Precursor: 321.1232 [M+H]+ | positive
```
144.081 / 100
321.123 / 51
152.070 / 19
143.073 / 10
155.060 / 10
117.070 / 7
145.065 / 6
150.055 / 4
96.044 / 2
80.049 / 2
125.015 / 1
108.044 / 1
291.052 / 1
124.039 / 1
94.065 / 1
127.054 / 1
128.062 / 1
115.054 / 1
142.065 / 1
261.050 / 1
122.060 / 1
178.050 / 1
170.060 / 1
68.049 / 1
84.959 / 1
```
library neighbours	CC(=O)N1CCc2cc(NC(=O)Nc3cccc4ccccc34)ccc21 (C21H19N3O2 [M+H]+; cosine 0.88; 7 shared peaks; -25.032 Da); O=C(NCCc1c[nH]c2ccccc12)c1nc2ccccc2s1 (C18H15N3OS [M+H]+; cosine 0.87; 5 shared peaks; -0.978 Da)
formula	C19H16N2O3
precursor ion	C19H17N2O3+
smiles	c1cc(NC(=O)Nc2ccc3c(c2)OCCO3)c2ccccc2c1
name	N-(2,3-dihydro-1,4-benzodioxin-6-yl)-N'-(1-naphthyl)urea
instrument	Orbitrap ID-X
collision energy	merged NCE 20/30/60
